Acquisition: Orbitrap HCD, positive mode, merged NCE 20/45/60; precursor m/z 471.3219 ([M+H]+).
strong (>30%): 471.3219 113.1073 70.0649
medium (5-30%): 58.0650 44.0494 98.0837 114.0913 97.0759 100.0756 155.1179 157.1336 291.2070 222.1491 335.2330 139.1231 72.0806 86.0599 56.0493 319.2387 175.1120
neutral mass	470.3145
precursor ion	C28H43N2O4+
fragments	113.1073 C6H13N2+, 70.0649 C4H8N+, 58.0650 C3H8N+
formula	C28H42N2O4
rdbe	9
groups	alcohol; tertiary amine; benzene ring; piperazine
smiles	Cc1cc(C)c(OCC(O)CN2CCN(CC(O)COc3c(C)cc(C)cc3C)CC2)c(C)c1
